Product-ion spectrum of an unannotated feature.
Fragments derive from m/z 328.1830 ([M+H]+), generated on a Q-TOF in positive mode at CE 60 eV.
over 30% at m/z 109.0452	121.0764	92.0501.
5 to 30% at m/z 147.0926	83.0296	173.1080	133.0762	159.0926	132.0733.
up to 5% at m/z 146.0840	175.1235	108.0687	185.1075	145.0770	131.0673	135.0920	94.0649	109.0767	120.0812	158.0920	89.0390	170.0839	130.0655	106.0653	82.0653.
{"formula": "C19H22FN3O", "groups": "amide; aniline nitrogen; benzene ring; pyridine; piperidine; aryl fluoride", "smiles": "Cc1cccc(N2CCC(C(=O)NCc3ccc(F)cc3)CC2)n1"}
